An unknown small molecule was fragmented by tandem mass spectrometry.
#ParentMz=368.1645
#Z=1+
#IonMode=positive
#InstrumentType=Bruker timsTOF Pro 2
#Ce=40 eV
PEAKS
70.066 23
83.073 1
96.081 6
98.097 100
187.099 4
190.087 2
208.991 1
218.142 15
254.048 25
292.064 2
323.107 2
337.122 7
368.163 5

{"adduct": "[M+H]+", "formula": "C17H25N3O4S", "smiles": "CN1CCC(NC(=O)c2ccc(S(=O)(=O)CC(=O)N(C)C)cc2)CC1"}
